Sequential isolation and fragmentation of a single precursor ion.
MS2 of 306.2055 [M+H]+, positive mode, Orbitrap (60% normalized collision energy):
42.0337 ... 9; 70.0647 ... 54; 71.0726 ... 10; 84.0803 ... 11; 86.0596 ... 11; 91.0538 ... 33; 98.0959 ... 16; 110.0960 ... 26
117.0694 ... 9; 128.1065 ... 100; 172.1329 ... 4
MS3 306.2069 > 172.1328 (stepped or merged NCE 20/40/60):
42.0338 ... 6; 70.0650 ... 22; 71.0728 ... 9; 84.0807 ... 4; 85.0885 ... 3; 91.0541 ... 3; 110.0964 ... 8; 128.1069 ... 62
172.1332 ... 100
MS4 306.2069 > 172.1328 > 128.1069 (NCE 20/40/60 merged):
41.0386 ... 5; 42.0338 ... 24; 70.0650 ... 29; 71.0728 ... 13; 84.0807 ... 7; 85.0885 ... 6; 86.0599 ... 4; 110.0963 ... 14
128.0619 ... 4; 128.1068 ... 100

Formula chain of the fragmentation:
C18H28NO3+ -(C9H10O)-> C9H18NO2+ -(C2H4O)-> C7H14NO+
formula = C18H27NO3
smiles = C=CCc1ccccc1OCC(O)CN1CC(C)OC(C)C1
